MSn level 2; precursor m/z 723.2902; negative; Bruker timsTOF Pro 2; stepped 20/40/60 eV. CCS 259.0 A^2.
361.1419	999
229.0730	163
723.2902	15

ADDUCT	[2M-H]-
NEUTRAL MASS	362.1491
FORMULA	C19H18N6O2
FRAGMENTS	361.1419 C19H17N6O2-, 229.0730 C11H9N4O2-
RDBE	14
GROUPS	amide, nitrile, benzene ring
SMILES	N#CCc1ccc(NC(=O)CCCNC(=O)c2ccc3[nH]nnc3c2)cc1
NAME	4-[(1H-1,2,3-benzotriazol-5-yl)formamido]-N-[4-(cyanomethyl)phenyl]butanamide
